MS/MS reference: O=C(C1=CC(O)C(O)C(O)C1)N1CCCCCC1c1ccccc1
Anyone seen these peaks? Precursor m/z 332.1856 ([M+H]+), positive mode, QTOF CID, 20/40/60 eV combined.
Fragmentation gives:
High (>30%) at m/z 83.0493 [C5H7O+] 91.0548 [C7H7+] 139.0399 [C7H7O3+] 174.1291 [C12H16N+] 176.1437 [C12H18N+] 314.1761 [C19H24NO3+] 332.1866 [C19H26NO4+].
Mid (5-30%) at m/z 65.0393 [C5H5+] 93.0342 [C6H5O+] 111.0447 [C6H7O2+] 115.0548 [C9H7+] 117.0708 [C9H9+] 121.0293 [C7H5O2+] 157.0506 [C7H9O4+].
Low (<5%) at m/z 95.0497 [C6H7O+] 131.0850 [C10H11+].
Collision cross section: 177.2
